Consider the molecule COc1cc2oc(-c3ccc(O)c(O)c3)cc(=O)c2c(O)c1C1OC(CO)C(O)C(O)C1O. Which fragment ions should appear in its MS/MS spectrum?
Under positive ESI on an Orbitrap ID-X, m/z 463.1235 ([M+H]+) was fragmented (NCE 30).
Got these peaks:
313.0706:100[C17H13O6+] 367.0807:39[C20H15O7+] 343.0808:39[C18H15O7+] 409.0914:16[C22H17O8+] 427.1017:14[C22H19O9+] 391.0808:13[C22H15O7+] 353.1014:11 397.0912:8[C21H17O8+] 381.0965:6[C21H17O7+] 379.0806:6[C21H15O7+] 339.0856:5[C19H15O6+]
